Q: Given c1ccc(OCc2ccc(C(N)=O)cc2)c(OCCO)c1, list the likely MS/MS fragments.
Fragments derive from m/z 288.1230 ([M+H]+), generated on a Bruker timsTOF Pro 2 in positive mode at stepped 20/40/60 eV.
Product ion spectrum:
> 30 %:
106.0653 [C7H8N+],123.0444 [C7H7O2+],134.0604 [C8H8NO+],271.0967 [C16H15O4+]
5–30 %:
77.0386 [C6H5+],79.0543 [C6H7+],91.0542 [C7H7+],105.0334 [C7H5O+],141.0702,149.0600 [C9H9O2+],152.0619 [C12H8+],153.0699 [C12H9+],167.0715 [C9H11O3+],181.0653 [C13H9O+],198.0673 [C13H10O2+],226.0625 [C14H10O3+],227.0696 [C14H11O3+],244.0970 [C14H14NO3+],270.1126 [C16H16NO3+],288.1229 [C16H18NO4+]
Collision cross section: 164.5
